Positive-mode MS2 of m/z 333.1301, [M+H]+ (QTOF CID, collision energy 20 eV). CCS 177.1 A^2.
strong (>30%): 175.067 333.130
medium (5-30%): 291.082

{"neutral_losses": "C3H6 (propene) to 291.082", "formula": "C15H17FN6S", "smiles": "CC(C)n1c(N)nnc1SCc1ccn(-c2cccc(F)c2)n1"}
